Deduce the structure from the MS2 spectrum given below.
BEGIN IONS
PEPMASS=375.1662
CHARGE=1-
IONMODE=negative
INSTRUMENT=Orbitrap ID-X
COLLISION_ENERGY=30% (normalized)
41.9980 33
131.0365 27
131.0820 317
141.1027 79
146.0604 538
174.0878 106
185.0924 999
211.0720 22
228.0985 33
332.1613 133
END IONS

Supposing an [M-H]- ion, M works out to 375.1662 + 1.0073 = 376.1735 Da.
At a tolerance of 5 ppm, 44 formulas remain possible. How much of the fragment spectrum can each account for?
C16H26F2N4O2S -2.6 ppm, 100%
C18H24N4O5 -3.2 ppm, 100%
C17H30FN2O2PS -4.0 ppm, 100%
Fragment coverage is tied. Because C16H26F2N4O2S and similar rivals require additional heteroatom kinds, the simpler C18H24N4O5 is chosen (-3.2 ppm; RDBE 9).
Product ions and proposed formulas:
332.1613 C17H22N3O4-, loss of isocyanic acid (CHNO)
185.0924 C8H13N2O3-, loss of C10H10N2O2
174.0878 C6H12N3O3-, loss of C12H11NO2
146.0604 C9H8NO-, loss of C9H15N3O4
131.0820 C5H11N2O2-, loss of C13H12N2O3
Putative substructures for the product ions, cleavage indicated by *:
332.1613 *NCCCC(NC(=O)CCn1ccc2cccc(OC)c21)C(=O)O
185.0924 *CCC(=O)NC(CCCN*)C(=O)O
174.0878 *NC(CCCNC(N)=O)C(=O)O
146.0604 *n1ccc2cccc(OC)c21
Molecule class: Amino acids, peptides, and analogues
We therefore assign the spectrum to COc1cccc2ccn(CCC(=O)NC(CCCNC(N)=O)C(=O)O)c12, a compound of formula C18H24N4O5.
